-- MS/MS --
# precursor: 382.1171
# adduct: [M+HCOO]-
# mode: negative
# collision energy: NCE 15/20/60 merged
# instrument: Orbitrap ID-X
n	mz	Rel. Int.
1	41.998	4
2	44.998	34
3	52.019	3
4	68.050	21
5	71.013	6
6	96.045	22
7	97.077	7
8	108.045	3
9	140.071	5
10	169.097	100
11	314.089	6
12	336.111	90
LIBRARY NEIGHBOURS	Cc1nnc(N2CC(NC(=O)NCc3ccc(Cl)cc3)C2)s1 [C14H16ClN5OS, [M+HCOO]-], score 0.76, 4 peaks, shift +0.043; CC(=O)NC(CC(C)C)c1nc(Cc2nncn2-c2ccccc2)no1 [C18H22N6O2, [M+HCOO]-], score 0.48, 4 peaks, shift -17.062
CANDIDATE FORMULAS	C15H20N3O4P (-0.7 ppm), C16H20ClN3O3 (-1.3 ppm), C13H23NO7S (-1.9 ppm), C9H20ClN9OS (-3.3 ppm); 30 CHNOPSFCl formulas within 5 ppm
FORMULA	C16H20ClN3O3
PRECURSOR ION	C17H21ClN3O5-
DIAGNOSTIC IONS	41.998 = cyanate
SMILES	CC1OC2(CCN(C(=O)NCc3ccccc3Cl)CC2)NC1=O
NAME	N-[(2-chlorophenyl)methyl]-2-methyl-3-oxo-1-oxa-4,8-diazaspiro[4.5]decane-8-carboxamide
